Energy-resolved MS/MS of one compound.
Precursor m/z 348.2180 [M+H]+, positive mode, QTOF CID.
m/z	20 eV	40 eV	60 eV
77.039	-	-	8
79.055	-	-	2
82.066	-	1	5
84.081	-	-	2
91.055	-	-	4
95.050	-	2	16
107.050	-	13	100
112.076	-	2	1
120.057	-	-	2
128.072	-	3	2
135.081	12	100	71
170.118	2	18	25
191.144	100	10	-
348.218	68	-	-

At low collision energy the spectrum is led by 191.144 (C13H19O+); at high energy, 107.050 (C7H7O+) takes over.
- Which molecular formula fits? C20H29NO4
- Report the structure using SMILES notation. CC(C)COc1ccc(C(C)(C)C(=O)N2CCC(C(=O)O)CC2)cc1
- Chemical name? 1-{2-methyl-2-[4-(2-methylpropoxy)phenyl]propanoyl}piperidine-4-carboxylic acid
